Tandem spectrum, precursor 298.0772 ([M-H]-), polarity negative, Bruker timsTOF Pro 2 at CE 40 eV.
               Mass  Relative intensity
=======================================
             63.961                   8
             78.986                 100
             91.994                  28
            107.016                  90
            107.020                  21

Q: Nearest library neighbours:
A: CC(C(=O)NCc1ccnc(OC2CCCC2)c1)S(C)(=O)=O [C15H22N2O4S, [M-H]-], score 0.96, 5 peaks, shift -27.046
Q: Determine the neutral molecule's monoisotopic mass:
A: 299.0827
Q: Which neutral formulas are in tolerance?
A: C15H19Cl2NO (+0.4 ppm), C9H16F2N3O4P (-0.6 ppm), C13H18ClN3OS (-4.8 ppm), C11H11F2N5O3 (+5.0 ppm), C13H17NO5S (+5.8 ppm); 37 CHNOPSFCl formulas within 10 ppm
Q: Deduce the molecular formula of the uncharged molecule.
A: C13H17NO5S
Q: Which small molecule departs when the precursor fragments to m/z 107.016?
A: C10H9NO3
Q: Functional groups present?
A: amide, sulfone, benzene ring
Q: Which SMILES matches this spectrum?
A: CC(C(=O)NCc1ccc2c(c1)OCCO2)S(C)(=O)=O
Q: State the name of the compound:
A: N-[(2,3-dihydro-1,4-benzodioxin-6-yl)methyl]-2-methanesulfonylpropanamide
